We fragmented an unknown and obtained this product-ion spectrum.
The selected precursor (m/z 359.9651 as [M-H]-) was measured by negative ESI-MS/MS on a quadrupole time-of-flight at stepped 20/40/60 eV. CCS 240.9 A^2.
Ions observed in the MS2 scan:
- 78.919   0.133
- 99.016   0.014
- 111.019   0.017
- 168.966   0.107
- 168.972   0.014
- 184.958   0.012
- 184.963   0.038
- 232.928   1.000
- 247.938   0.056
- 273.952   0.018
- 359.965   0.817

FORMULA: C11H12BrN3O4S
SMILES: Cc1cc(S(=O)(=O)NCCc2nc(=O)o[nH]2)ccc1Br
